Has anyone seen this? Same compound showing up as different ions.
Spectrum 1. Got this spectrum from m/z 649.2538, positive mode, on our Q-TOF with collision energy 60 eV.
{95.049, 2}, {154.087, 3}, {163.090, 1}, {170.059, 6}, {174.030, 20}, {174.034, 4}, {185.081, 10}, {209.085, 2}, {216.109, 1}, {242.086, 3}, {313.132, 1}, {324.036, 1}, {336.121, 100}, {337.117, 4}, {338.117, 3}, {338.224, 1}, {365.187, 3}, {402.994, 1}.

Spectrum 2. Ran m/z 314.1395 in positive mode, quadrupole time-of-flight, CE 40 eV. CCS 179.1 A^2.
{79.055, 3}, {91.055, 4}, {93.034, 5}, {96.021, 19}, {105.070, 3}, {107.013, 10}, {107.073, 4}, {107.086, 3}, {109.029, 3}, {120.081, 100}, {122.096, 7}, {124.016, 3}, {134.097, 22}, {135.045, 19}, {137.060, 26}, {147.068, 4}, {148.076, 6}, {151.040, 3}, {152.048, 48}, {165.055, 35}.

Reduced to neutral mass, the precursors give 313.1323 from 649.2538 as [2M+Na]+, 313.1322 from 314.1395 as [M+H]+.
MolecularFormula: C18H19NO4. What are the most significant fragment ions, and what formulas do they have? from the [2M+Na]+ precursor, 336.121 C18H19NNaO4+, 170.059 C9H9NNaO+. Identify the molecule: 2-(2,3-dihydro-1,4-benzodioxin-6-yloxy)-N-(2,4-dimethylphenyl)acetamide. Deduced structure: Cc1ccc(NC(=O)COc2ccc3c(c2)OCCO3)c(C)c1.
